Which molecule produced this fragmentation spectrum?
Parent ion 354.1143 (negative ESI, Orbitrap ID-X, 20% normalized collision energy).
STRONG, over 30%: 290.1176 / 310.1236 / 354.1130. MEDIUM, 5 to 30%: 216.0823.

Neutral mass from [M-H]-: 354.1143 + 1.0073 = 355.1216 Da.
42 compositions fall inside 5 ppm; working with C20H18FNO4 (-1.2 ppm; RDBE 12).
Reading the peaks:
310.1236 C19H17FNO2-, loss of carbon dioxide (CO2)
290.1176 C19H16NO2-, loss of CHFO2
Structure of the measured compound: Vidofludimus, C20H18FNO4, COc1cccc(-c2ccc(NC(=O)C3=C(C(=O)O)CCC3)c(F)c2)c1.
Which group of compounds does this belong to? Biphenyls and derivatives
